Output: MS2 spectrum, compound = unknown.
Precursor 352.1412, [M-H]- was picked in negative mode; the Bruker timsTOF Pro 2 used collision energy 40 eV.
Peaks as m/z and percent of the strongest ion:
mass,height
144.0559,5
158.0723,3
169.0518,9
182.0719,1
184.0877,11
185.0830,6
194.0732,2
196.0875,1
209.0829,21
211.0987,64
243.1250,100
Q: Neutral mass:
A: 353.1488
Q: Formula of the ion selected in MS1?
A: C18H18N5O3-
Q: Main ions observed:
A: 243.1250 C13H15N4O-; 211.0987 C12H11N4-; 209.0829 C12H9N4-; 184.0877 C11H10N3-; 169.0518 C9H5N4-
Q: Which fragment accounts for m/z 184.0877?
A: C11H10N3-
Q: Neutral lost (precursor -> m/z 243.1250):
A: C5H3NO2
Q: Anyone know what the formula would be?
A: C18H19N5O3
Q: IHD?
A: 12
Q: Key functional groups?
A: amide; methoxy; pyridine; pyrrolidine; imidazole
Q: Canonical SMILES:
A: COC1CC(c2nc(-c3cccnc3)c[nH]2)N(C(=O)Cc2ccon2)C1
